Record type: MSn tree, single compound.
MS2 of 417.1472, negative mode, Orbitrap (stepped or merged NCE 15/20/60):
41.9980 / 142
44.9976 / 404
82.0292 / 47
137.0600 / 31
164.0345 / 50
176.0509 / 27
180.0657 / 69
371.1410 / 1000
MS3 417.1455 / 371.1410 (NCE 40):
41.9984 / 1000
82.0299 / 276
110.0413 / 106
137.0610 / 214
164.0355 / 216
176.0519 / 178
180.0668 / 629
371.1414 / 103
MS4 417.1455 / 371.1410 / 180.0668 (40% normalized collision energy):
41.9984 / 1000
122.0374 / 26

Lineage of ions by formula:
C21H22FN2O6-, minus CH2O2 gives C20H20FN2O4-, minus C11H10FNO gives C9H10NO3-
Q: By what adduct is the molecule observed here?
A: [M+HCOO]-
Q: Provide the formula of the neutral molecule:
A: C20H21FN2O4
Q: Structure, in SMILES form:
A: COc1cc(OC)cc(C(=O)NCC2CC(=O)N(c3ccc(F)cc3)C2)c1
